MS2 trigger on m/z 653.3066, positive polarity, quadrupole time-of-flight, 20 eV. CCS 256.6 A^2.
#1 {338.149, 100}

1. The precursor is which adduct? [2M+Na]+
2. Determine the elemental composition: C17H21N3O3
3. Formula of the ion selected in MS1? C34H42N6NaO6+
4. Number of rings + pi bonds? 9
